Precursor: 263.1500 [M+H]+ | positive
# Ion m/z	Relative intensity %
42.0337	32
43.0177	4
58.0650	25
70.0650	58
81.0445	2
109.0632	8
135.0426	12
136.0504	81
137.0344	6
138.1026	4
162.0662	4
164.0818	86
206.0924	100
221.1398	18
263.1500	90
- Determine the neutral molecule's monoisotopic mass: 262.1430
- Formulas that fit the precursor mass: C13H26OS2 (+0.8 ppm), C13H18N4O2 (-1.0 ppm), C8H18F4N4O (+4.0 ppm), C12H22O6 (+4.1 ppm); 5 CHNOPSFCl formulas within 5 ppm
- What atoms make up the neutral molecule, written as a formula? C13H18N4O2
- Canonical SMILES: CCN(C(C)=O)c1ccc(NC(=O)NC2CC2)cn1
- Instrument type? Orbitrap ID-X
- CE: NCE 20/30/60 merged
